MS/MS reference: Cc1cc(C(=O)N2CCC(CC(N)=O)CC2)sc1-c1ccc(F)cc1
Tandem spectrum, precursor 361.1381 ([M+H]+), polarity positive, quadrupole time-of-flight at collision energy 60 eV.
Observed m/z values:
127.0550:8 146.0532:13 147.0612:100 171.0265:2[C11H7S+] 191.0334:5[C11H8FS+] 219.0279:34[C12H8FOS+]
Ion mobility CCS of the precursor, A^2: 273.4
